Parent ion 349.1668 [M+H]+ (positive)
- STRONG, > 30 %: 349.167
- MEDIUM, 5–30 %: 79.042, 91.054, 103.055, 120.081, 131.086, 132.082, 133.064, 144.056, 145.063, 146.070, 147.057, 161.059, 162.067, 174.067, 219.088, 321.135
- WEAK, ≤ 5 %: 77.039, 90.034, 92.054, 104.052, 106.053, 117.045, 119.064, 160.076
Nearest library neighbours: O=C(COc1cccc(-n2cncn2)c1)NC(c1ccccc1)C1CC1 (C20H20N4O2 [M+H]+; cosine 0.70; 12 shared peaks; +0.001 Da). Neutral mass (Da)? 348.1586. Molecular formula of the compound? C20H20N4O2. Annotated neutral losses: C2H4 (ethylene) to 321.135. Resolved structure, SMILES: O=C(COc1cccc(-n2cncn2)c1)NC1(c2ccccc2)CCC1. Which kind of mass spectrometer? Bruker timsTOF Pro 2. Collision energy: 20/40/60 eV combined. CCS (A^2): 176.7.
